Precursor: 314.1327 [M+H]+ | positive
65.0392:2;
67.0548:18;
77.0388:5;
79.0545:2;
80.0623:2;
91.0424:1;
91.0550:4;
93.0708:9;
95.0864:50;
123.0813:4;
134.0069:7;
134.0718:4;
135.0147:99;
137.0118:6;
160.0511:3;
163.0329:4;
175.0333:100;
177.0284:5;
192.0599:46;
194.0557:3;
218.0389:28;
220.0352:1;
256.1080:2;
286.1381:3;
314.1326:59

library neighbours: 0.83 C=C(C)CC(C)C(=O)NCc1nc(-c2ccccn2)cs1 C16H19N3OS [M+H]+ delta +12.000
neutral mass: 313.1249
formula: C17H19N3OS
fragments: 218.0389 C10H8N3OS+; 192.0599 C9H10N3S+; 175.0333 C9H7N2S+; 95.0864 C7H11+; 67.0548 C5H7+
name: 2,2-dicyclopropyl-N-{[4-(pyridin-2-yl)-1,3-thiazol-2-yl]methyl}acetamide
smiles: O=C(NCc1nc(-c2ccccn2)cs1)C(C1CC1)C1CC1
instrument: Bruker timsTOF Pro 2
collision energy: 20/40/60 eV combined
ccs: 176.6
